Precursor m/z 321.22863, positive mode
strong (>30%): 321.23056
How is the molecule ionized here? [M+H]+. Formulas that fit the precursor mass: C17H28N4O2 (+0.4 ppm), C10H28N10S (-1.7 ppm), C17H36OS2 (+1.9 ppm), C12H29ClN8 (+3.1 ppm), C16H32O6 (+4.6 ppm); 7 CHNOPSFCl formulas within 5 ppm. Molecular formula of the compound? C17H28N4O2. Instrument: Orbitrap ID-X. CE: NCE 20%.
